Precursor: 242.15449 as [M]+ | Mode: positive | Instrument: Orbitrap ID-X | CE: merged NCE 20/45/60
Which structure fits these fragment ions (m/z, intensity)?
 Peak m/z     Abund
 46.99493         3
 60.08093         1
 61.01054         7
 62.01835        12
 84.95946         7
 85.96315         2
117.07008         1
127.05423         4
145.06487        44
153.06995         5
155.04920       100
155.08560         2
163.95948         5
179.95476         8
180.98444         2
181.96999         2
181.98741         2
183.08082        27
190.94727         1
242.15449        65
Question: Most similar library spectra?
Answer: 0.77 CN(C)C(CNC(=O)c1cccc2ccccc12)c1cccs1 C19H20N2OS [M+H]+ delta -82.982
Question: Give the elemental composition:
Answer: C16H20NO+
Question: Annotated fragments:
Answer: 183.08082 C13H11O+; 155.04920 C11H7O+; 153.06995 C12H9+; 127.05423 C10H7+
Question: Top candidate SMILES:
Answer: C[N+](C)(C)CCC(=O)c1ccc2ccccc2c1
Question: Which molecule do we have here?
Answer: beta-NETA
